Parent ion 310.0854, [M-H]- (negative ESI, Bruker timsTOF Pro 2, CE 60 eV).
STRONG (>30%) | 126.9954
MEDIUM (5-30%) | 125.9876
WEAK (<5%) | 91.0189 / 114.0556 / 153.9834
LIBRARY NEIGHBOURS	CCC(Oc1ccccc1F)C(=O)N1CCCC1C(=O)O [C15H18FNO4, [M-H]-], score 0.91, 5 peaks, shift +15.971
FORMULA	C15H18ClNO4
FRAGMENTS	126.9954 C6H4ClO-; 125.9876 C6H3ClO-; 114.0556 C5H8NO2-; 91.0189 C6H3O-
SMILES	CCC(Oc1ccccc1Cl)C(=O)N1CCCC1C(=O)O
